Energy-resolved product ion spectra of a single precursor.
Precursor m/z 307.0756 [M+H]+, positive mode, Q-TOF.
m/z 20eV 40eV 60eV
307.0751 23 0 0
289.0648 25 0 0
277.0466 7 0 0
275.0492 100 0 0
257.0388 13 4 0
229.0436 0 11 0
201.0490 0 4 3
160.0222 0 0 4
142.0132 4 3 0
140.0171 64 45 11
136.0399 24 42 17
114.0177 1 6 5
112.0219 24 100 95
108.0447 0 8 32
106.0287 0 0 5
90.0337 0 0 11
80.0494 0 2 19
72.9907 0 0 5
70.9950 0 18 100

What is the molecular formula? C14H14N2O4S. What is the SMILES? COC(=O)c1cccc(NC(=O)Cc2csc(C)n2)c1O. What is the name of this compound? methyl 2-hydroxy-3-[2-(2-methyl-1,3-thiazol-4-yl)acetamido]benzoate.
